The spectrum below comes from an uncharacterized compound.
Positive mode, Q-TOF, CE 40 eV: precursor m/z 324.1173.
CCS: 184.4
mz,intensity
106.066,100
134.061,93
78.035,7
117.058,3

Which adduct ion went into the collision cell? [M+H]+
Anyone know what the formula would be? C18H17N3OS
Report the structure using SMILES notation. Cc1csc(-c2cccc(NC(=O)CCc3ccccn3)c2)n1
